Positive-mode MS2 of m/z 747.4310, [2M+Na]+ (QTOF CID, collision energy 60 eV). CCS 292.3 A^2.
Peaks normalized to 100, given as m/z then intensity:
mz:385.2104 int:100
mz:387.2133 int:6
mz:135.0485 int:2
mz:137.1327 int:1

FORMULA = C20H30N2O4
FRAGMENTS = 385.2104 C20H30N2NaO4+
GROUPS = amide; alcohol; tertiary amine; benzene ring; piperazine
SMILES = CCc1ccc(OCC(O)CN2CCN(C(=O)C3CCCO3)CC2)cc1
